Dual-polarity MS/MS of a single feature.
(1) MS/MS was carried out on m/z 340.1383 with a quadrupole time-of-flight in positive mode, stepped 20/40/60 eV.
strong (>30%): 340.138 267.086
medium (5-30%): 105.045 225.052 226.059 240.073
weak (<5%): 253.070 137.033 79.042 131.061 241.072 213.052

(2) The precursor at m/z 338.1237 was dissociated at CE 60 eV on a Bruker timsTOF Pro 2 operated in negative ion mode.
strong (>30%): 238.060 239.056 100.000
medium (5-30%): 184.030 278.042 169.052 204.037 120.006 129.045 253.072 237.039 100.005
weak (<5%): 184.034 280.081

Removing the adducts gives 339.1310 from 340.1383 as [M+H]+, 339.1310 from 338.1237 as [M-H]-.
What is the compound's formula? C15H16F3N5O
Annotated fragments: from the [M+H]+ precursor, 267.086 C12H10F3N4+; 253.070 C11H8F3N4+; 226.059 C10H7F3N3+
Identify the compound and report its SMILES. CC(Nc1cc(C(F)(F)F)nc(-c2ccncc2)n1)C(=O)N(C)C
